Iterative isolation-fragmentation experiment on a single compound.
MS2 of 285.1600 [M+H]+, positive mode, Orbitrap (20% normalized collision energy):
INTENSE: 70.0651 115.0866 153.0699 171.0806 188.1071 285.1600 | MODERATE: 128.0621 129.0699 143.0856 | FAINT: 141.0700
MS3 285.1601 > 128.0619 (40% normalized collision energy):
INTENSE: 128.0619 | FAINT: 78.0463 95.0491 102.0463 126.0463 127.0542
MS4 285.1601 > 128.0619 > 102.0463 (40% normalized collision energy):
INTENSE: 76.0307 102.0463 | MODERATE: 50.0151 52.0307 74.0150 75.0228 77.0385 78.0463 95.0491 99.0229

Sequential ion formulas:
C17H21N2O2+ -(C7H13N2O2)-> C10H8+ -(C2H2)-> C8H6+
Elemental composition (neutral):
C17H20N2O2
Structure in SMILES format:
C#CCOC1Cc2ccccc2C1NC(=O)C1CCCN1
